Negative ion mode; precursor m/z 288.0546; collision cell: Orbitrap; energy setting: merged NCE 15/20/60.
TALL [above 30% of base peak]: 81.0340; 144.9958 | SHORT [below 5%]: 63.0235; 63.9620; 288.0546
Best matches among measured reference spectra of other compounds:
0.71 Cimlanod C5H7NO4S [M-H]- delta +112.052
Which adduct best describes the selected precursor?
[M-H]-
Assigned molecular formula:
C11H15NO6S
Identify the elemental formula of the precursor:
C11H14NO6S-
Product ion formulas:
144.9958 C5H5O3S-; 81.0340 C5H5O-; 63.9620 O2S-
Identify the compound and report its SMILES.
C1(O)(CC)CN(S(=O)(=O)c2cc(C(=O)O)oc2C)C1
